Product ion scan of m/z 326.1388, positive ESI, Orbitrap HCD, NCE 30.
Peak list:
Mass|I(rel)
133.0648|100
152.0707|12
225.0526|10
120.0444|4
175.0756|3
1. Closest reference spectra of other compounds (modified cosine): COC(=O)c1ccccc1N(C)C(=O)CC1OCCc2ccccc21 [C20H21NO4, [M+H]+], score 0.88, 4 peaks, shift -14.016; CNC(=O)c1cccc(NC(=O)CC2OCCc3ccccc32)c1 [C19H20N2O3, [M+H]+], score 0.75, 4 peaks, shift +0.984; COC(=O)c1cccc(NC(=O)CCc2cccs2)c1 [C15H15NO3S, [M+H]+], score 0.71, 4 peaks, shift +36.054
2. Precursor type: [M+H]+
3. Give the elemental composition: C19H19NO4
4. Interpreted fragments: 152.0707 C8H10NO2+, 133.0648 C9H9O+, 120.0444 C7H6NO+
5. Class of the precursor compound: Benzene and substituted derivatives
6. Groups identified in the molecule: ester; amide; methoxy; benzene ring
7. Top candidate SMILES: COC(=O)c1ccc(NC(=O)CCc2ccc3c(c2)CCO3)cc1
